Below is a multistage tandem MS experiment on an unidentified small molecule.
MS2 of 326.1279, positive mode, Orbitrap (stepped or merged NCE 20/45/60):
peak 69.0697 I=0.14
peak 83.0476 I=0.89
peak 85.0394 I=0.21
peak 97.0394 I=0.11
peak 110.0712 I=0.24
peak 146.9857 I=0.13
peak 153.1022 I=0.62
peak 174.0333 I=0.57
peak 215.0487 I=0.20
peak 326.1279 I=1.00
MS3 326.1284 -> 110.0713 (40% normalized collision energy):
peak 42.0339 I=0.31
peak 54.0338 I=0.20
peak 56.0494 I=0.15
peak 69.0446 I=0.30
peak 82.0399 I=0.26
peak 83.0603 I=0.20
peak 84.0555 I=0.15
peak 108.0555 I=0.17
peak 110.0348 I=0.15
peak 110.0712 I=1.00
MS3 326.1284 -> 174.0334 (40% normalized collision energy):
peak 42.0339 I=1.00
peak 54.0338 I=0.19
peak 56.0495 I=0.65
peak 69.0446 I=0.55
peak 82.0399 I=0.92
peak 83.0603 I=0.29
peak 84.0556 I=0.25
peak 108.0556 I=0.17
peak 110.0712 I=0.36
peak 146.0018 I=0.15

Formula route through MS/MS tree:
C13H20N5O3S+ -(C8H12N2O3S)-> C5H8N3+
C13H20N5O3S+ -(C8H12N2O)-> C5H8N3O2S+
- How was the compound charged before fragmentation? [M+H]+
- MolecularFormula: C13H19N5O3S
- Proposed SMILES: CCn1nccc1NS(=O)(=O)c1cnn2c1OCC(C)(C)C2
- Proposed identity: N-(1-ethyl-1H-pyrazol-5-yl)-6,6-dimethyl-5H,6H,7H-pyrazolo[3,2-b][1,3]oxazine-3-sulfonamide
